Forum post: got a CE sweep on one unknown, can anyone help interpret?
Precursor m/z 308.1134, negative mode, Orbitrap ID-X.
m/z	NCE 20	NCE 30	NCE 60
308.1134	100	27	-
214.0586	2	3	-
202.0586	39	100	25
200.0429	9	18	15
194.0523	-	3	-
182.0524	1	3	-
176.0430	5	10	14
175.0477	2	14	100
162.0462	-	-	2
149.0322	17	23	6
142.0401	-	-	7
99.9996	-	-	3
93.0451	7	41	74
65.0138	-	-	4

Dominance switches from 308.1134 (C14H13F3N5-) to 175.0477 (C7H6F3N2-) across the collision energy range.
{"adduct": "[M-H]-", "fragments": "202.0586 C8H7F3N3-; 200.0429 C8H5F3N3-; 176.0430 C6H5F3N3-; 175.0477 C7H6F3N2-; 149.0322 C5H4F3N2-; 93.0451 C5H5N2-", "formula": "C14H14F3N5", "smiles": "Cc1nc(NC2CN(c3ccccn3)C2)cc(C(F)(F)F)n1"}
